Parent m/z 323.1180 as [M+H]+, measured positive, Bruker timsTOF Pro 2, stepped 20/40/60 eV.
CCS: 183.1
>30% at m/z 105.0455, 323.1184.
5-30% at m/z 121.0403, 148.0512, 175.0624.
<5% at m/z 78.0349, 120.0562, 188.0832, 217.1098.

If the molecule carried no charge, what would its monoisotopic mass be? 322.1100
Ion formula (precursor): C14H19N4O3S+
Fragmentation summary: 175.0624 C8H7N4O+; 148.0512 C7H6N3O+; 121.0403 C6H5N2O+; 105.0455 C6H5N2+
Which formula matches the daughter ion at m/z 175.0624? C8H7N4O+
Mass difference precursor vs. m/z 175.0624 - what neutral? C6H12O2S
What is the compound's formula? C14H18N4O3S
DBE: 8
Moieties: sulfonamide, pyridine
SMILES: CC(C)C(NS(=O)(=O)C1CC1)c1nc(-c2ccncc2)no1
